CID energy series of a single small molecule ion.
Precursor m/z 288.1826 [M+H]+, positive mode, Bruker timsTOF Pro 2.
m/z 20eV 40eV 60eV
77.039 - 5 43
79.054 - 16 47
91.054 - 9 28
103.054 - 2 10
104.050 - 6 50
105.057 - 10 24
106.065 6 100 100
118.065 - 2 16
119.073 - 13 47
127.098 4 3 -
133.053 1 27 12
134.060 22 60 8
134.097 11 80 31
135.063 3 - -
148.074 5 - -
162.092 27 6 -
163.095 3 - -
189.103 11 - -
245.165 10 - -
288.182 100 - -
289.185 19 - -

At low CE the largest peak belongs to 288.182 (C15H22N5O+); by high CE, 106.065 (C7H8N+) is largest.
Fragmentation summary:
162.092 C10H12NO+, 134.097 C9H12N+, 134.060 C8H8NO+, 133.053 C6H5N4+, 119.073 C8H9N+, 118.065 C8H8N+, 106.065 C7H8N+, 105.057 C7H7N+
Molecular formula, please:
C15H21N5O
Tentative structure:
CCc1ccc(NC(=O)Cn2nnnc2C(C)(C)C)cc1
